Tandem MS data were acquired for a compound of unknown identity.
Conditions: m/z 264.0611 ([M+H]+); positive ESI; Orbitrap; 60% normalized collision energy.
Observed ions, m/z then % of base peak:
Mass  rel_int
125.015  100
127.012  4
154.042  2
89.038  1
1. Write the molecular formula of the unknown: C14H14ClNS
2. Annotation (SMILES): Clc1ccccc1CN1CCc2sccc2C1
3. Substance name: ticlopidine
